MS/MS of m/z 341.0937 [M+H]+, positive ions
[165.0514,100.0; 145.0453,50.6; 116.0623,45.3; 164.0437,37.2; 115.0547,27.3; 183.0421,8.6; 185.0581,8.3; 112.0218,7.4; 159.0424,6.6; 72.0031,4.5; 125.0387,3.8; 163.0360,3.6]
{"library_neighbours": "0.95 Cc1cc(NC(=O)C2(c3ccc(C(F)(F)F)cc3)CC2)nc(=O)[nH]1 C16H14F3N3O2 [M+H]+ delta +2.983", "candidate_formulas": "C16H15F3N2OS (+2.1 ppm), C15H17ClF4O2 (+3.2 ppm), C9H12F4N8S (+6.6 ppm); 101 CHNOPSFCl formulas within 10 ppm", "formula": "C16H15F3N2OS", "fragments": "165.0514 C10H7F2+, 164.0437 C10H6F2+, 145.0453 C10H6F+, 116.0623 C9H8+, 115.0547 C9H7+", "groups": "amide; benzene ring; thiazole; trifluoromethyl", "smiles": "Cc1csc(CNC(=O)C2(c3cccc(C(F)(F)F)c3)CC2)n1", "instrument": "Bruker timsTOF Pro 2", "collision_energy": "60 eV", "ccs": "178.5"}
